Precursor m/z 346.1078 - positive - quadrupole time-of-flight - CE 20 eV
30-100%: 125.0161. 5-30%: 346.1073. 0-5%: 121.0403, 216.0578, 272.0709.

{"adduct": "[M+H]+", "neutral_mass": "345.0993", "formula": "C16H16ClN5O2", "precursor_ion": "C16H17ClN5O2+", "diagnostic_ions": "125.0161 = chlorobenzyl", "smiles": "OC(COCc1ccc(Cl)cc1)Cn1nnnc1-c1ccccn1"}
